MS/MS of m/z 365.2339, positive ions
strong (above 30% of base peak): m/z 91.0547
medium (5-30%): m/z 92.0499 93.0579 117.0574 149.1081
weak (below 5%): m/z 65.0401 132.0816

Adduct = [M+H]+
Neutral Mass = 364.2263
Candidate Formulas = C14H30ClFN8 (+0.1 ppm), C22H28N4O (+0.9 ppm), C14H29F5N4O (+1.3 ppm); 29 CHNOPSFCl formulas within 10 ppm
Formula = C22H28N4O
Precursor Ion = C22H29N4O+
Fragments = 149.1081 C9H13N2+, 117.0574 C8H7N+, 93.0579 C6H7N+, 92.0499 C6H6N+, 91.0547 C7H7+
Smiles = O=C(NC1CCN(Cc2ccccc2)CC1)N(Cc1ccccn1)C1CC1
Instrument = Bruker timsTOF Pro 2
Collision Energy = 60 eV
Ccs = 186.4
